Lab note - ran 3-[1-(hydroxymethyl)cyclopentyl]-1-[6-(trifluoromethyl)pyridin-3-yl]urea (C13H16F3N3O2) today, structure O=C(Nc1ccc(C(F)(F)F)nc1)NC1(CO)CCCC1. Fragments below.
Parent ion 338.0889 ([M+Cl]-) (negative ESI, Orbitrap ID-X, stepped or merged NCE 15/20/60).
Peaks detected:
5-30%: 140.071 [C7H10NO2-] / 141.026 [C6H3F2N2-] / 338.089
above 30% of base peak: 161.033 [C6H4F3N2-] / 302.112 [C13H15F3N3O2-]
